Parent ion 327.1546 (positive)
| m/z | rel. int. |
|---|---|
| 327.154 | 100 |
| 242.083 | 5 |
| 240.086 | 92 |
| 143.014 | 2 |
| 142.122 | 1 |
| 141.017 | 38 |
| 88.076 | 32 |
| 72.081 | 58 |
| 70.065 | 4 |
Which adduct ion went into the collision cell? [M+H]+. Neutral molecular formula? C16H23FN2O2S. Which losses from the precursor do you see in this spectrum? C4H9NO (morpholine) to 240.086. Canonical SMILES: C(=O)(CSc1ccc(F)cc1)NCC(C)(C)N1CCOCC1. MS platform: Bruker timsTOF Pro 2. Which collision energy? stepped 20/40/60 eV. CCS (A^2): 171.9.
